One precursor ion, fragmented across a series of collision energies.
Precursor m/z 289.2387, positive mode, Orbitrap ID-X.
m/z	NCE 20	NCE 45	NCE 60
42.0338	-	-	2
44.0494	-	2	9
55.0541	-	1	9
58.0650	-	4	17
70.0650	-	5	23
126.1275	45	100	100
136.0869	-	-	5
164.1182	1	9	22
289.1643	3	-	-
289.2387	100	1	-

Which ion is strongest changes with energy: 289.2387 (C17H29N4+) at the low end, 126.1275 (C8H16N+) at the high end.
Q: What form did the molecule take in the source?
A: [M+H]+
Q: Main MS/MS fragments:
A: 164.1182 C9H14N3+; 126.1275 C8H16N+; 70.0650 C4H8N+; 58.0650 C3H8N+
Q: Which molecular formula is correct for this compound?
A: C17H28N4
Q: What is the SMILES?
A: Cc1nc2c(c(NC(C)C3CCN(C)CC3)n1)CCCC2
